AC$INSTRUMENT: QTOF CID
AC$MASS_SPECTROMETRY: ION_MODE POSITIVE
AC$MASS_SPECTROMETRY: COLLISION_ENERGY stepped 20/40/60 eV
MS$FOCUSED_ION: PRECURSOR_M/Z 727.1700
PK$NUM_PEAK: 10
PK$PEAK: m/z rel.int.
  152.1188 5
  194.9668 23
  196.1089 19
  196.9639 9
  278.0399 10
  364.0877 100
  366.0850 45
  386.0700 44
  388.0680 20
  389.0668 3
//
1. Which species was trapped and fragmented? [2M+H]+
2. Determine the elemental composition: C17H18ClN3O2S
3. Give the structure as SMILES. O=C(c1cc2c(Cl)cccc2s1)N1CCCC(N2CCNC2=O)C1
4. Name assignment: 1-[1-(4-chloro-1-benzothiophene-2-carbonyl)piperidin-3-yl]imidazolidin-2-one
